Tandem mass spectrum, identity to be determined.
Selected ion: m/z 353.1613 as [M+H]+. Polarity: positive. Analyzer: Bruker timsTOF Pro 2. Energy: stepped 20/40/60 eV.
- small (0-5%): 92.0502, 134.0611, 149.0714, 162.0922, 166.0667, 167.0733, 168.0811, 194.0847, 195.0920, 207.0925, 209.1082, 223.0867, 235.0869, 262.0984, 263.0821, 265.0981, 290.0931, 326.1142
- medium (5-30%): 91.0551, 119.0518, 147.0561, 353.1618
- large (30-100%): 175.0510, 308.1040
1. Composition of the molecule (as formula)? C19H20N4O3
2. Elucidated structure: CCNC(=O)c1cccc(CNC(=O)c2cn(C)nc2-c2ccoc2)c1
